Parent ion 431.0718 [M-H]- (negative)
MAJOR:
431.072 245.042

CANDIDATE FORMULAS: C18H19F3N2O3S2 (+0.4 ppm), C15H24Cl2F2N4S2 (+0.8 ppm), C17H24ClF3O3S2 (-3.9 ppm); 327 CHNOPSFCl formulas within 10 ppm
FORMULA: C18H19F3N2O3S2
FRAGMENTS: 245.042 C9H13N2O2S2-
SMILES: O=C(Cc1cccc(C(F)(F)F)c1)N1CCC(NS(=O)(=O)c2cccs2)CC1
NAME: N-(1-{2-[3-(trifluoromethyl)phenyl]acetyl}piperidin-4-yl)thiophene-2-sulfonamide
INSTRUMENT: Bruker timsTOF Pro 2
COLLISION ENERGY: 20 eV
CCS: 201.1
